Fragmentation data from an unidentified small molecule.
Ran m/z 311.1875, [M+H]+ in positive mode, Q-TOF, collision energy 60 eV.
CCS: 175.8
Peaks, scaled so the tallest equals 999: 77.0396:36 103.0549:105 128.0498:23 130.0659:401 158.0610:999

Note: [M+H]+ assumed; M = 311.1875 - 1.0073 = 310.1802 Da.
Mass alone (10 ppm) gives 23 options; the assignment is C18H22N4O, error +2.8 ppm, RDBE 10.
Main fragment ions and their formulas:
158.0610 C10H8NO+, loss of C8H15N3
130.0659 C9H8N+, loss of C9H15N3O; indolylmethyl (quinolinium)
77.0396 C6H5+, loss of C12H18N4O; phenyl
Candidate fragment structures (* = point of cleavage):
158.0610 *C(=O)c1c(C)[nH]c2ccccc12
130.0659 *c1c(C)[nH]c2ccccc12
Formula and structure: C18H22N4O; Cc1[nH]c2ccccc2c1C(=O)NCC(C)Cn1ccnc1C
Be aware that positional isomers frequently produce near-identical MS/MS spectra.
